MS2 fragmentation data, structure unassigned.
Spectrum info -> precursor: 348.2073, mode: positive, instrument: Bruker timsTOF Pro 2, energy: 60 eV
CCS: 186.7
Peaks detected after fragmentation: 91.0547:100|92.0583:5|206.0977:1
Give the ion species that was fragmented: [M+H]+. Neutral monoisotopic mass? 347.1998. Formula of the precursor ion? C22H26N3O+. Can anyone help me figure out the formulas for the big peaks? 91.0547 C7H7+. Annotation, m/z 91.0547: C7H7+. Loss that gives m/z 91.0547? C15H19N3O. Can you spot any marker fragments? 91.0547 = benzyl/tropylium. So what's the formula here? C22H25N3O. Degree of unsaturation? 12. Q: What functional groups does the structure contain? amide; secondary amine; benzene ring; indole; piperazine. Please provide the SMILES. CC1(C)CN(C(=O)c2cn(Cc3ccccc3)c3ccccc23)CCN1. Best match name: 1-benzyl-3-(3,3-dimethylpiperazine-1-carbonyl)-1H-indole.
